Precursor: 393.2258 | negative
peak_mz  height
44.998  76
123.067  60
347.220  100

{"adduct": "[M+HCOO]-", "neutral_mass": "348.2274", "candidate_formulas": "C17H28N6O2 (+0.6 ppm), C17H36N2OS2 (+2.0 ppm), C15H33N4O3P (-4.1 ppm); 11 CHNOPSFCl formulas within 5 ppm", "formula": "C17H28N6O2", "smiles": "O=C(NCC1(N2CCOCC2)CCCCC1)N1CCn2cnnc2C1", "instrument": "Orbitrap ID-X", "collision_energy": "20% (normalized)"}
